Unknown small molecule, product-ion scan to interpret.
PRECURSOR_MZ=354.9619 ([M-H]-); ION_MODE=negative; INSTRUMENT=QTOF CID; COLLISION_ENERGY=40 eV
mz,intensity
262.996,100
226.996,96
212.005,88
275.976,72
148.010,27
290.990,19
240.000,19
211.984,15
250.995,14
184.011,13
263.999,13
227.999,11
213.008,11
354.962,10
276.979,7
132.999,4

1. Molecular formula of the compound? C13H9ClN2O4S2
2. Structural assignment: CS(=O)(=O)c1ccc2nc(NC(=O)c3ccc(Cl)o3)sc2c1
